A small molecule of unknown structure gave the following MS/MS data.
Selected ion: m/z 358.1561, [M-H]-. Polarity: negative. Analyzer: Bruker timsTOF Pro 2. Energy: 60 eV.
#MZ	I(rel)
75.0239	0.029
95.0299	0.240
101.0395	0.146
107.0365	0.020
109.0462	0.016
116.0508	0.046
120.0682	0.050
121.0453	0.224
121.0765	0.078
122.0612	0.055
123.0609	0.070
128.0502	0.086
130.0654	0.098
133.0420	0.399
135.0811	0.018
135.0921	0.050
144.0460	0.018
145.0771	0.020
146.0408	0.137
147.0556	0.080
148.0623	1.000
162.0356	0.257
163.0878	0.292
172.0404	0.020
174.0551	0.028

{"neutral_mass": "359.1645", "precursor_ion": "C19H21FN3O3-", "fragments": "163.0878 C9H11N2O-, 162.0356 C9H5FNO-, 148.0623 C8H8N2O-, 121.0453 C8H6F-, 95.0299 C6H4F-", "formula": "C19H22FN3O3", "rdbe": "10", "groups": "carboxylic acid, amide, benzene ring, pyrazole, aryl fluoride", "smiles": "c1(C(=O)O)ccc(F)c2c1CN(C(=O)C(C)c1c(C)nn(C)c1C)CC2"}
